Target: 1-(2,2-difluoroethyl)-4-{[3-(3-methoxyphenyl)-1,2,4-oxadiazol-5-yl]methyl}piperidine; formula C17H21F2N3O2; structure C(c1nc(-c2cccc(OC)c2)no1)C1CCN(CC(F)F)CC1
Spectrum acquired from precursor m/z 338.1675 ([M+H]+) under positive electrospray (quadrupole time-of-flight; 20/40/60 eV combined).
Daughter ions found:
tall (over 30%): 146.0783 [C7H10F2N+], 338.1678 [C17H22F2N3O2+]
medium (5 to 30%): 83.0494, 92.0308 [C3H4F2N+], 144.0626, 190.1045
short (up to 5%): 77.0388 [C6H5+], 79.0545 [C6H7+], 80.0499 [C5H6N+], 94.0656 [C6H8N+], 95.0733 [C6H9N+], 106.0658, 126.0720, 149.0717
